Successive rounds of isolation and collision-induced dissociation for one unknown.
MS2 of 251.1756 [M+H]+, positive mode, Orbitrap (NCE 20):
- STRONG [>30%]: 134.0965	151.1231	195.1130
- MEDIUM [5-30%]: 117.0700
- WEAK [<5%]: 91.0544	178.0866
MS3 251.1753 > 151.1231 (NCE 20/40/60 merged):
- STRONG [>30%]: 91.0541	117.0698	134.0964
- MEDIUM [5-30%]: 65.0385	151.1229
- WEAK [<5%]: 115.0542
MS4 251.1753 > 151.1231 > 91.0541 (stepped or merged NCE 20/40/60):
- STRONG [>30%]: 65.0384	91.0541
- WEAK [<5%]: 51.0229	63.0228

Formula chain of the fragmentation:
C14H23N2O2+ -(C5H8O2)-> C9H15N2+ -(C2H8N2)-> C7H7+
{"formula": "C14H22N2O2", "class": "Benzene and substituted derivatives / Phenethylamines", "smiles": "C(C)(C)(C)OC(=O)NC(CN)Cc1ccccc1"}
